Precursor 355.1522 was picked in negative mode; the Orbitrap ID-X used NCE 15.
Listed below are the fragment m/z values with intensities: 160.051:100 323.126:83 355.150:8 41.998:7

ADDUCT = [M-H]-
NEUTRAL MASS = 356.1597
FORMULA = C17H20N6O3
FRAGMENTS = 323.126 C16H15N6O2-; 160.051 C8H6N3O-; 41.998 CNO-
NEUTRAL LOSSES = CH4O (methanol) to 323.126
SMILES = CCn1c(C2CC(OC)CN2C(=O)c2ccc3nccn3c2)n[nH]c1=O
